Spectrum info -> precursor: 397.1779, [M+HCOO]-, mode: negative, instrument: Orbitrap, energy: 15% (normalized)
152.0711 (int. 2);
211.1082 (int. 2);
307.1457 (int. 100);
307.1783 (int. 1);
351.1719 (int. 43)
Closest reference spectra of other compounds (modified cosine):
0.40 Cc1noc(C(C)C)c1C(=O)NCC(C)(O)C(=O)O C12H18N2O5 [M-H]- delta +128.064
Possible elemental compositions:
C16H27F3N2OS (+0.2 ppm), C18H25FN2O4 (-0.4 ppm), C15H26F2N2O5 (-3.6 ppm); 24 CHNOPSFCl formulas within 5 ppm
Formula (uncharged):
C18H25FN2O4
Peak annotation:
351.1719 C18H24FN2O4-
Which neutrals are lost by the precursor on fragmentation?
CH2O2 (formic acid from the adduct) to 351.1719
Count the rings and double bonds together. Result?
7
Which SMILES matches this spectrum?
CC(O)C(NC(=O)C1CCCC1)C(=O)NCC(O)c1ccccc1F
